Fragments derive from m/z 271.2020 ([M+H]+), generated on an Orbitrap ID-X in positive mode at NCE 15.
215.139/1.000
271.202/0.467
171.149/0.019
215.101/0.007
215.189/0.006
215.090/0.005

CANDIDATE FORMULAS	C14H26N2O3 (+1.4 ppm)
FORMULA	C14H26N2O3
FRAGMENTS	215.139 C10H19N2O3+
NEUTRAL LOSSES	C4H8 (butene) to 215.139
SMILES	O1CCN(CCC2CN(C(=O)OC(C)(C)C)C2)CC1
